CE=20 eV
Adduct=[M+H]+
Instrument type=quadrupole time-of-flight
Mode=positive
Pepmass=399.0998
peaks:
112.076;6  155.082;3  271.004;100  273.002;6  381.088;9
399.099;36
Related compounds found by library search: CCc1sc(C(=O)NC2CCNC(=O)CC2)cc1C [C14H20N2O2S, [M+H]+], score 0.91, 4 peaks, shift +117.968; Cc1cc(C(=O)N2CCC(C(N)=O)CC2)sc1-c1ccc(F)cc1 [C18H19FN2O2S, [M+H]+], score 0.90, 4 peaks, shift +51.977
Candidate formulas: C15H24ClF5S2 (-0.7 ppm), C18H17F3N2O3S (+3.3 ppm), C13H24ClN4O4PS (-4.8 ppm); 215 CHNOPSFCl formulas within 10 ppm
Formula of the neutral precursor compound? C18H17F3N2O3S
Main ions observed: 381.088 C18H16F3N2O2S+, 271.004 C12H6F3O2S+, 112.076 C6H10NO+
Structural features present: amide, lactam, benzene ring, thiophene, trifluoromethyl
Deduced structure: CC1(CNC(=O)c2ccc(-c3ccc(OC(F)(F)F)cc3)s2)CCC(=O)N1
